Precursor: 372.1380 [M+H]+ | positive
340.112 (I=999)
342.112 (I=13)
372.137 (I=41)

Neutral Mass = 371.1304
Formula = C19H21N3O3S
Fragments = 340.112 C18H18N3O2S+
Groups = amide; methoxy; benzene ring; piperidine; thiazole
Smiles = COCc1ncsc1C(=O)N1CCC(c2nc3cccc(C)c3o2)CC1
Instrument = Bruker timsTOF Pro 2
Collision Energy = 20 eV
Ccs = 183.7
